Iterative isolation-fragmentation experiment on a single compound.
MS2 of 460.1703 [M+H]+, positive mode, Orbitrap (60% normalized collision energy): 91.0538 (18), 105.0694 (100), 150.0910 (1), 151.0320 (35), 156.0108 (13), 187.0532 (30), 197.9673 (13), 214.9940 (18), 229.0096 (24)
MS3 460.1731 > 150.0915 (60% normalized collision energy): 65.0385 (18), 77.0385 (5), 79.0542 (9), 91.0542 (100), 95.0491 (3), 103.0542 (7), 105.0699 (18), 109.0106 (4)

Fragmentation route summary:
C23H30N3O3S2+ -(C14H18N2O2S2)-> C9H12NO+
What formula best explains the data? C23H29N3O3S2
Connectivity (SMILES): CN(C1CCCCC1)S(=O)(=O)c1ccc(NC(=S)NC(=O)CCc2ccccc2)cc1
